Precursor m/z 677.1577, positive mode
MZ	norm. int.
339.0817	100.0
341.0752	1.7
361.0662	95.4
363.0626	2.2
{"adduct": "[2M+H]+", "neutral_mass": "338.0759", "formula": "C15H18N2O3S2", "precursor_ion": "C30H37N4O6S4+", "rdbe": "8", "instrument": "Bruker timsTOF Pro 2", "collision_energy": "20 eV", "ccs": "259.8"}
